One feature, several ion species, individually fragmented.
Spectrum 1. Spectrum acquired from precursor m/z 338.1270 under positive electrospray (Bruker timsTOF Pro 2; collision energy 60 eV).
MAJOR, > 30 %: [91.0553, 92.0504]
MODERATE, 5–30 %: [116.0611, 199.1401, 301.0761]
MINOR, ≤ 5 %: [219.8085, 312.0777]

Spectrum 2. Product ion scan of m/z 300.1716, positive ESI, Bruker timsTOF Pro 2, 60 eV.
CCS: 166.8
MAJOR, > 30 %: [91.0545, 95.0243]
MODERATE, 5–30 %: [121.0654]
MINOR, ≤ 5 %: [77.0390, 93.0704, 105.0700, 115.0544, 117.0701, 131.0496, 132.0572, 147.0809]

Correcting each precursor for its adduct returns 299.1638 from 338.1270 as [M+K]+; 299.1643 from 300.1716 as [M+H]+.
Molecular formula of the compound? C17H21N3O2. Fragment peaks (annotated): from the [M+K]+ precursor, 116.0611 C9H8+; 92.0504 C6H6N+; 91.0553 C7H7+. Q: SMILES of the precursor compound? COc1ccccc1CC1CCCN(C(=O)c2cc[nH]n2)C1.
